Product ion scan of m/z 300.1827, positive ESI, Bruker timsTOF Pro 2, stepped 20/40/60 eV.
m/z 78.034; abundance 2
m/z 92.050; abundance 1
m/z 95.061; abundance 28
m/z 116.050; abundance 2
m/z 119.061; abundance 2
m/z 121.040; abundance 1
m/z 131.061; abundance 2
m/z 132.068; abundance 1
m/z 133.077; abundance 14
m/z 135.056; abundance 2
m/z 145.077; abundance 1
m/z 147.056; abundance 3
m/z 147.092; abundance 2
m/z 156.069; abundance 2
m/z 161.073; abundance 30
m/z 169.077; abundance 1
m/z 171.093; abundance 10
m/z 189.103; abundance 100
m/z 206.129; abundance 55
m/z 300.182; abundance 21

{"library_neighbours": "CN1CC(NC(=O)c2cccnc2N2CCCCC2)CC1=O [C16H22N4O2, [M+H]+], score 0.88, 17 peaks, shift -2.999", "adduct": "[M+H]+", "candidate_formulas": "C16H21N5O (+2.7 ppm), C8H25N7O3S (+4.9 ppm), C11H21F4N5 (+7.1 ppm), C13H27F2NO2S (+7.9 ppm); 15 CHNOPSFCl formulas within 10 ppm", "formula": "C16H21N5O", "fragments": "206.129 C11H16N3O+; 189.103 C11H13N2O+; 171.093 C11H11N2+; 161.073 C9H9N2O+; 133.077 C8H9N2+; 95.061 C5H7N2+", "rdbe": "9", "smiles": "CC(NC(=O)c1cccnc1N1CCCCC1)c1cn[nH]c1"}
